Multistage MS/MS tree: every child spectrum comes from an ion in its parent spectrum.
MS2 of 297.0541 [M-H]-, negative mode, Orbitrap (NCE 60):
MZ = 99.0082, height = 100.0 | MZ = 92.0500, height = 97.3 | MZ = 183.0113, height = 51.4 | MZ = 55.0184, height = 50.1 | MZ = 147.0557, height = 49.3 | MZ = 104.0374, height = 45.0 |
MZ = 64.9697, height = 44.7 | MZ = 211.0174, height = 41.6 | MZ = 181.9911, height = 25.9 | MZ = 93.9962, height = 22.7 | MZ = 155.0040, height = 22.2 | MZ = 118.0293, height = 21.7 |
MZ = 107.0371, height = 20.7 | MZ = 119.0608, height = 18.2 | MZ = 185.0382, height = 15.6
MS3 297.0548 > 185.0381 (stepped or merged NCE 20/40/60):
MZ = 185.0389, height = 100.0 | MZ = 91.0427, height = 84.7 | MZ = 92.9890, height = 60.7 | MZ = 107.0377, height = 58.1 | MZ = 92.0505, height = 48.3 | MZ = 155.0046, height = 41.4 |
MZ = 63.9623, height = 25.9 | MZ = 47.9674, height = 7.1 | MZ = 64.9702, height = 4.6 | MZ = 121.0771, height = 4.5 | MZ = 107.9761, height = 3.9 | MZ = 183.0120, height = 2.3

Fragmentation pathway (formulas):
C12H13N2O5S- -(C5H4O3)-> C7H9N2O2S-
Q: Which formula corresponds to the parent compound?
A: C12H14N2O5S
Q: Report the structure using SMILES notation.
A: CNS(=O)(=O)c1ccc(N2CC(C(=O)O)CC2=O)cc1
